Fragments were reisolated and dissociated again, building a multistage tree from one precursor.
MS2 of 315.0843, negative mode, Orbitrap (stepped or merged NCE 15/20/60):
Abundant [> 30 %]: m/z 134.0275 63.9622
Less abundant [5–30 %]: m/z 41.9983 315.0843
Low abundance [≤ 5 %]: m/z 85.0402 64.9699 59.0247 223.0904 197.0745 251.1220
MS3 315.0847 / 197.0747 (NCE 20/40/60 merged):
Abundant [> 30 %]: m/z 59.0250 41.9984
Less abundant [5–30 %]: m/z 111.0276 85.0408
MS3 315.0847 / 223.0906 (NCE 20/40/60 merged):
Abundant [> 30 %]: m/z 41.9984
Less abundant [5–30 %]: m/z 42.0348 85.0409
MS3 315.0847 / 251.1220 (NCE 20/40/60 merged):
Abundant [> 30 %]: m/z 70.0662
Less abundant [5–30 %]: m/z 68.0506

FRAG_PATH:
C13H19N2O3S2-, minus C4H6O2S gives C9H13N2OS-
C13H19N2O3S2-, minus C2H4O2S gives C11H15N2OS-
C13H19N2O3S2-, minus O2S gives C13H19N2OS-
- Adduct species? [M-H]-
- What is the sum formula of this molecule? C13H20N2O3S2
- SMILES: Cc1ccc(CC(C)NC(=O)N2CCS(=O)(=O)CC2)s1
